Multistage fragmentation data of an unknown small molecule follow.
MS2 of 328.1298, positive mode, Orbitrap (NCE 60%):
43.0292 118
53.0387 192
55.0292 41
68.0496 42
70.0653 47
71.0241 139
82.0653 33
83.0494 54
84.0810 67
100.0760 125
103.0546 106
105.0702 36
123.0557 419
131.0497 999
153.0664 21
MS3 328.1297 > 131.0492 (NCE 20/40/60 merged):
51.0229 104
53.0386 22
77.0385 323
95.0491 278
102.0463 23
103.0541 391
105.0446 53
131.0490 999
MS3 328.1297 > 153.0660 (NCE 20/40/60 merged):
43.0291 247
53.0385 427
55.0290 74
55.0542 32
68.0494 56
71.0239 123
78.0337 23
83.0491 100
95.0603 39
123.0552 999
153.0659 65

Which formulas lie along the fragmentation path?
C17H18N3O4+ -(C8H11N3O3)-> C9H7O+
C17H18N3O4+ -(C10H9NO2)-> C7H9N2O2+
adduct	[M+H]+
formula	C17H17N3O4
smiles	C1CC(NC(=O)Cc2coc3ccccc23)(c2ncon2)CCO1
name	2-(1-benzofuran-3-yl)-N-[4-(1,2,4-oxadiazol-3-yl)oxan-4-yl]acetamide
